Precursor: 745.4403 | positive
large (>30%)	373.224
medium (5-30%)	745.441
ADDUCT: [2M+H]+
FORMULA: C20H28N4O3
PRECURSOR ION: C40H57N8O6+
FRAGMENTS: 373.224 C20H29N4O3+
INSTRUMENT: Bruker timsTOF Pro 2
COLLISION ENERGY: 20 eV
CCS: 272.7
